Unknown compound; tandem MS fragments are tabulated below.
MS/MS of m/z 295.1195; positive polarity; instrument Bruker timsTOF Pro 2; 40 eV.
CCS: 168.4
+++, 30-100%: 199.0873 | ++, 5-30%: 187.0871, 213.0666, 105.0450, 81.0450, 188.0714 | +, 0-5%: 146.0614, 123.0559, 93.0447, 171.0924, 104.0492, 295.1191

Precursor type [M+H]+; M(neutral) = 295.1195 - 1.0073 = 294.1122 Da.
Only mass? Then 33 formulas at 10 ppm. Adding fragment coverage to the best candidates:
C8H16ClFN8O +0.9 ppm, 94%
C16H14N4O2 +1.9 ppm, 97%
C13H15FN4O3 -2.0 ppm, 92%
C14H19N2O3P -3.8 ppm, 89%
C9H19N4O5P +9.9 ppm, 91%
C16H14N4O2 is favoured by the fragmentation data (+1.9 ppm; RDBE 12).
Diagnostic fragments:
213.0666 C12H9N2O2+, loss of C4H6N2
199.0873 C12H11N2O+, loss of C4H4N2O
187.0871 C11H11N2O+, loss of C5H4N2O
105.0450 C6H5N2+, loss of C10H10N2O2
81.0450 C4H5N2+, loss of C12H10N2O2
Q: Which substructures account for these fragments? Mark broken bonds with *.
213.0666 *C(=O)Nc1ccnc(Oc2ccccc2)c1
187.0871 *Nc1ccnc(Oc2ccccc2)c1
81.0450 *Cn1cccn1
The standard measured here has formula C16H14N4O2 and structure O=C(Cn1cccn1)Nc1ccnc(Oc2ccccc2)c1.
